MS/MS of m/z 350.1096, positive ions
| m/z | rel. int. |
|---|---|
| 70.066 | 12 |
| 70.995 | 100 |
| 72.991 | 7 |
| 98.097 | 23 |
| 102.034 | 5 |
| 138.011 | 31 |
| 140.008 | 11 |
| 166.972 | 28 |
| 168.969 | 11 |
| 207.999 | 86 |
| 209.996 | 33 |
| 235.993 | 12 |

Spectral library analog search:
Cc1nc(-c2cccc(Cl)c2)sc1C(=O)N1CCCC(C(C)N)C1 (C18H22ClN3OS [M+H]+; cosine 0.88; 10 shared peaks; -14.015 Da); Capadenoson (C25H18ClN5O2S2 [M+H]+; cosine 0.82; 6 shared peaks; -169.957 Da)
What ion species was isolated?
[M+H]+
Neutral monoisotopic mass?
349.1016
Formula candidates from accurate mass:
C17H20ClN3OS (+2.2 ppm), C16H20N3O2PS (+2.7 ppm), C13H19NO10 (+4.1 ppm), C12H20ClF4N3S (+5.9 ppm); 85 CHNOPSFCl formulas within 10 ppm
Empirical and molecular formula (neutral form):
C17H20ClN3OS
Q: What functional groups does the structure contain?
amide, tertiary amine, benzene ring, piperidine, thiazole, aryl chloride
SMILES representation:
Cc1nc(-c2ccccc2Cl)sc1C(=O)NC1CCN(C)CC1
Library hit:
2-(2-chlorophenyl)-4-methyl-N-(1-methylpiperidin-4-yl)-1,3-thiazole-5-carboxamide
MS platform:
Bruker timsTOF Pro 2
CE:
60 eV
Collision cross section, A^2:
188.4
